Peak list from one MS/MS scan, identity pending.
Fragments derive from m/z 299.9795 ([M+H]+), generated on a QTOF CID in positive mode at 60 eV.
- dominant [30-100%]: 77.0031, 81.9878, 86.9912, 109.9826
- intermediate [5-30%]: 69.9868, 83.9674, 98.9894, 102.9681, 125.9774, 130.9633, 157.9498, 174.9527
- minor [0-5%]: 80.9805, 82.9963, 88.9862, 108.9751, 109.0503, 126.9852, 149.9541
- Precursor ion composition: C8H8F2NO5S2+
- Assign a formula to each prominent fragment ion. 109.9826 C5H2OS+, 80.9805 CH2FOS+
- Identify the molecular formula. C8H7F2NO5S2
- Hydrogen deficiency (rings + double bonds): 5
- Best-matching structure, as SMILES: O=C(O)CNC(=O)c1sccc1S(=O)(=O)C(F)F
- Any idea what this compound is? 2-[(3-difluoromethanesulfonylthiophen-2-yl)formamido]acetic acid
